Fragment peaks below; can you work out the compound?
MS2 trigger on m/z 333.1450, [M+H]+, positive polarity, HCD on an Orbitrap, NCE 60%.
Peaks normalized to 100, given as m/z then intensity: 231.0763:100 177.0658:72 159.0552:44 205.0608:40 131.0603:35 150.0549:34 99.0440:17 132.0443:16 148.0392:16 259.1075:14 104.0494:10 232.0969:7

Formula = C17H20N2O5
Smiles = CCOC(=O)C(CC)c1cc2n(c(=O)c1C#N)CCC21OCCO1
